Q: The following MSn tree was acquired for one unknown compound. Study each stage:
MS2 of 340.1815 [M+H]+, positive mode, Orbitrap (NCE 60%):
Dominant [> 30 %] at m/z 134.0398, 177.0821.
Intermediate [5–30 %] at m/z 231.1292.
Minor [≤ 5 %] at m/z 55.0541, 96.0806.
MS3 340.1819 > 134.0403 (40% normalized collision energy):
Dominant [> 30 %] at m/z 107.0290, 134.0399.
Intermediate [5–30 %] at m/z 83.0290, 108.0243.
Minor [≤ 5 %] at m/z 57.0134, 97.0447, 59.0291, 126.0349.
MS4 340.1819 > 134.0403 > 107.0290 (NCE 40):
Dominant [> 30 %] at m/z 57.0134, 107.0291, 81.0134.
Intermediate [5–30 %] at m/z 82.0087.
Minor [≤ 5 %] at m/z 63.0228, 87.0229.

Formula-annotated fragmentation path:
C20H23FN3O+ -(C12H18N2O)-> C8H5FN+ -(CHN)-> C7H4F+
MolecularFormula: C20H22FN3O. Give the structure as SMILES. Cc1cc(OCC2CCCN(Cc3ccc(C#N)cc3F)C2)ccn1.
